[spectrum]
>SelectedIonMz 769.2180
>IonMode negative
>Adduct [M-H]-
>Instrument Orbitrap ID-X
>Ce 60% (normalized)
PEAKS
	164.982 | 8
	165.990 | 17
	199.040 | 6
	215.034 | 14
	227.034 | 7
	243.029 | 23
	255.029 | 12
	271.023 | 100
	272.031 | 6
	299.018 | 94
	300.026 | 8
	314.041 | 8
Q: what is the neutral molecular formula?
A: C34H42O20
Q: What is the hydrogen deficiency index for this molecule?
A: 14
Q: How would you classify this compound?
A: Phenylpropanoids and polyketides > Flavonoids > Flavonoid glycosides
Q: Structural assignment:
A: COc1c(O)cc2oc(-c3ccc(O)cc3)c(OC3OC(COC4OC(C)C(O)C(O)C4O)C(O)C(O)C3OC3OC(C)C(O)C(O)C3O)c(=O)c2c1O
